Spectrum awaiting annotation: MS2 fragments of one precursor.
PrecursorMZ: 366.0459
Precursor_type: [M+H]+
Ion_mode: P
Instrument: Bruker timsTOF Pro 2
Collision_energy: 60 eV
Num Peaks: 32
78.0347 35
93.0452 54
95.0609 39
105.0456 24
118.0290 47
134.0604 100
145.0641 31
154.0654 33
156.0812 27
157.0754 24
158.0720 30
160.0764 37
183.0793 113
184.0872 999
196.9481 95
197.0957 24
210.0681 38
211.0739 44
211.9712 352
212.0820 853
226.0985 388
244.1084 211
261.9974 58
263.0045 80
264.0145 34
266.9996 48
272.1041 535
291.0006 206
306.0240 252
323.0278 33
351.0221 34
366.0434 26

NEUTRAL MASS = 365.0375
FORMULA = C15H16BrN3O3
SMILES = COc1ccc(-c2nnc3n2CCC(C(=O)OC)C3)cc1Br
